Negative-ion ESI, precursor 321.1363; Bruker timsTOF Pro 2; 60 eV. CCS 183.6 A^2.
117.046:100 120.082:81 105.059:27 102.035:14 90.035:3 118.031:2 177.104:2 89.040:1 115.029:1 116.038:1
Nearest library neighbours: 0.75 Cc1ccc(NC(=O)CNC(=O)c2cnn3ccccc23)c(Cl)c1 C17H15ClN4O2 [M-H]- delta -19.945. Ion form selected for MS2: [M-H]-. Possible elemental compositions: C18H18N4O2 (+1.9 ppm), C17H23ClN2O2 (-3.8 ppm), C13H18F4N4O (+5.9 ppm), C14H24ClFN2O3 (-7.4 ppm), C16H17F3N4 (+9.5 ppm); 38 CHNOPSFCl formulas within 10 ppm. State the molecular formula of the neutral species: C18H18N4O2. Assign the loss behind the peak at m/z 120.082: C10H7N3O2. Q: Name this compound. N-(3-ethylphenyl)-2-({pyrazolo[1,5-a]pyridin-3-yl}formamido)acetamide. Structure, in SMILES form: CCc1cccc(NC(=O)CNC(=O)c2cnn3ccccc23)c1.
